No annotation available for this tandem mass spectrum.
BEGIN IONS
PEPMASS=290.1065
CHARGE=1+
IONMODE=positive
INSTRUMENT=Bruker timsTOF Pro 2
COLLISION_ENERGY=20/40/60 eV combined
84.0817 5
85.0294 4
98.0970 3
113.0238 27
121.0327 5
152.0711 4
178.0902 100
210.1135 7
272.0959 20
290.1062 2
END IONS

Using [M+H]+, the arithmetic 290.1065 - 1.0073 gives 289.0992 Da for M.
Exam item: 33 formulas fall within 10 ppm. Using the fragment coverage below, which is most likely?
C11H17FN3O3P +0.2 ppm, 100%
C10H13F2N5O3 +2.0 ppm, 96%
C12H19NO5S +2.9 ppm, 100%
C10H21F2NO2S2 +3.6 ppm, 95%
Tied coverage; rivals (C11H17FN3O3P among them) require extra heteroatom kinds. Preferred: C12H19NO5S, +2.9 ppm, RDBE 4.
Key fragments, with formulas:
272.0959 C12H18NO4S+, loss of water (H2O)
210.1135 C11H16NO3+, loss of CH4O2S
178.0902 C7H16NO2S+, loss of C5H4O3
152.0711 C8H10NO2+, loss of C4H10O3S
121.0327 C4H9O2S+, loss of C8H11NO3
113.0238 C5H5O3+, loss of C7H15NO2S
85.0294 C4H5O2+, loss of C8H15NO3S
84.0817 C5H10N+, loss of C7H10O5S
These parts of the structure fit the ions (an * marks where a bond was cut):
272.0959 *C(=O)C1CC1C(=O)N(C(C)CS(C)(=O)=O)C1CC1
210.1135 *CC(C)N(C(=O)C1CC1C(=O)O)C1CC1
178.0902 *N(C(C)CS(C)(=O)=O)C1CC1
152.0711 *C(=O)C1CC1C(=O)N(*)C1CC1
Compound: 2-[cyclopropyl(1-methanesulfonylpropan-2-yl)carbamoyl]cyclopropane-1-carboxylic acid. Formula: C12H19NO5S. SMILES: CC(CS(C)(=O)=O)N(C(=O)C1CC1C(=O)O)C1CC1.
